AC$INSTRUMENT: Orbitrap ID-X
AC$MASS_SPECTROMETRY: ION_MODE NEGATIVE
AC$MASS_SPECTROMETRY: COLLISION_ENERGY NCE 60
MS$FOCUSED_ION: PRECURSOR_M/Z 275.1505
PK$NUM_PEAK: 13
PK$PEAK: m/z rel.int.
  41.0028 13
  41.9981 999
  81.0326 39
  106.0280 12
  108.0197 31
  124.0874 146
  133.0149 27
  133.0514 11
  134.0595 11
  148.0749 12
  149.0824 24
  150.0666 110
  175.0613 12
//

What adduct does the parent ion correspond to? [M-H]-. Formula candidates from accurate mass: C9H21ClN8 (0.0 ppm), C14H28OS2 (-1.4 ppm), C9H20F4N4O (+1.6 ppm), C14H20N4O2 (-3.1 ppm); 5 CHNOPSFCl formulas within 5 ppm. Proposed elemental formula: C14H20N4O2. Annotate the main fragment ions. 150.0666 C7H8N3O-; 124.0874 C6H10N3-; 108.0197 C4H2N3O-; 81.0326 C3H3N3-; 41.9981 CNO-. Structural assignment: O=C(N)c1n[nH]c(C(C)C)c1NC(=O)CCCC#CC.
